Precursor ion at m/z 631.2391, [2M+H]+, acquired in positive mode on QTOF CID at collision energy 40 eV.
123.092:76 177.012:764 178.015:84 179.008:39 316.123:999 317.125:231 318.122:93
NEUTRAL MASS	315.1154
FORMULA	C15H17N5OS
FRAGMENTS	316.123 C15H18N5OS+, 177.012 C8H5N2OS+, 123.092 C7H11N2+
SMILES	Cc1n[nH]c(C)c1CCNC(=O)c1ccc(-c2cc[nH]n2)s1
